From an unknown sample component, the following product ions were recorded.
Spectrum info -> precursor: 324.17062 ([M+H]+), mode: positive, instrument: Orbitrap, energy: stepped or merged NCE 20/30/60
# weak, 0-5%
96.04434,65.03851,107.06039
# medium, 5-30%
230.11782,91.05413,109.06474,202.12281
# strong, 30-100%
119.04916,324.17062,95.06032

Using [M+H]+, the arithmetic 324.17062 - 1.0073 gives 323.1633 Da for M.
Filtering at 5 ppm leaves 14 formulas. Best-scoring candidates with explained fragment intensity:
C19H21N3O2 -0.1 ppm, 100%
C14H22ClN7 +2.5 ppm, 93%
C13H27Cl2N5 -3.1 ppm, 52%
C16H22FN3O3 -3.6 ppm, 100%
C12H18FN9O +4.7 ppm, 91%
Tied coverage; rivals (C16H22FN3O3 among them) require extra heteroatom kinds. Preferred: C19H21N3O2, -0.1 ppm, RDBE 11.
Annotated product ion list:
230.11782 C14H16NO2+, loss of C5H6N2
202.12281 C13H16NO+, loss of C6H6N2O
119.04916 C8H7O+, loss of C11H15N3O
96.04434 C5H6NO+, loss of C14H16N2O
95.06032 C5H7N2+, loss of C14H15NO2
91.05413 C7H7+, loss of C12H15N3O2
Interpreted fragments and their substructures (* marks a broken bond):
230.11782 *C(=O)C1CCCN(C(=O)c2ccc(C)cc2)C1
202.12281 *C1CCCN(C(=O)c2ccc(C)cc2)C1
119.04916 *C(=O)c1ccc(C)cc1
95.06032 *Nc1ccncc1
Identity: 1-(4-methylbenzoyl)-N-(pyridin-4-yl)piperidine-3-carboxamide, C19H21N3O2, structure Cc1ccc(C(=O)N2CCCC(C(=O)Nc3ccncc3)C2)cc1.
